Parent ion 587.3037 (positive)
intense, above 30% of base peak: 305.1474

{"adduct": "[2M+Na]+", "neutral_mass": "282.1580", "formula": "C14H22N2O4", "instrument": "Bruker timsTOF Pro 2", "collision_energy": "20/40/60 eV combined", "ccs": "248.8"}
